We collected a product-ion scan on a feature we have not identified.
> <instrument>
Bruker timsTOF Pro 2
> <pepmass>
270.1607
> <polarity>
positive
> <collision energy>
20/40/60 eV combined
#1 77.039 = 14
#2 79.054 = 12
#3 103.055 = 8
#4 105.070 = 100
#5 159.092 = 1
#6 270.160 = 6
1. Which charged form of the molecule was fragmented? [M+H]+
2. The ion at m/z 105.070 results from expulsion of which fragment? C8H11N3O
3. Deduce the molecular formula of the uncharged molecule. C16H19N3O
4. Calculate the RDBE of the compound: 9
5. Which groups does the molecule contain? nitrile; benzene ring
6. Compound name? 5-{[(4-methylphenyl)methyl]amino}-2-(2-methylpropyl)-1,3-oxazole-4-carbonitrile
7. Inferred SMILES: Cc1ccc(CNc2oc(CC(C)C)nc2C#N)cc1
